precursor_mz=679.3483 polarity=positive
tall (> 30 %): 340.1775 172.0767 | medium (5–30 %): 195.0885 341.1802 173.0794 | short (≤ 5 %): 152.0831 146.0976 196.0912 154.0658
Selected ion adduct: [2M+H]+. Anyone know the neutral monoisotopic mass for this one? 339.1695. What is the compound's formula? C18H21N5O2. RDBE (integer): 11. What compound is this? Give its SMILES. CCn1c(C(=O)N2CCC(c3nc(=O)[nH][nH]3)CC2)cc2ccccc21. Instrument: Bruker timsTOF Pro 2. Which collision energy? 20/40/60 eV combined. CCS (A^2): 242.7.
